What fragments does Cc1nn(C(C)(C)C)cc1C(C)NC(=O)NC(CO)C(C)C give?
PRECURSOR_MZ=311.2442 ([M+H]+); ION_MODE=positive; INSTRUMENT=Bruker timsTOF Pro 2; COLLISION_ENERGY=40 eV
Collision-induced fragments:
83.0608 14
104.1072 6
109.0764 100
152.0821 2
Ion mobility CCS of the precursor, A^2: 180.1
